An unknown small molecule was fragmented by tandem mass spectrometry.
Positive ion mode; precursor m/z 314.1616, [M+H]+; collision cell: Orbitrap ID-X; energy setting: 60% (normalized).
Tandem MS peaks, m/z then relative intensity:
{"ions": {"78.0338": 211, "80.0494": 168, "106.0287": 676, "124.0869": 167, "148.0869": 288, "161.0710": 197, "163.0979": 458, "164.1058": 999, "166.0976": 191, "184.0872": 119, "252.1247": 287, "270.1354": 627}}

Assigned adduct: [M+H]+. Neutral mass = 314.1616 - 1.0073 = 313.1543 Da.
Note: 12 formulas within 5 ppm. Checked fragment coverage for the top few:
C8H21ClFN9O +0.5 ppm, 42%
C16H19N5O2 +1.4 ppm, 100%
C13H20FN5O3 -2.2 ppm, 91%
C14H24N3O3P -3.8 ppm, 43%
C11H20ClN9 +4.2 ppm, 75%
The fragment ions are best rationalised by C16H19N5O2 (delta +1.4 ppm, RDBE 10).
Fragment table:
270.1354 C14H16N5O+, loss of C2H4O
252.1247 C14H14N5+, loss of C2H6O2
164.1058 C8H12N4+, loss of C8H8NO2
163.0979 C8H11N4+, loss of C8H9NO2
148.0869 C8H10N3+, loss of C8H10N2O2
106.0287 C6H4NO+, loss of C10H16N4O
78.0338 C5H4N+, loss of C11H16N4O2
The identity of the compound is Cc1nc(N2CCOCC2)nc(C)c1NC(=O)c1ccncc1, formula C16H19N5O2.
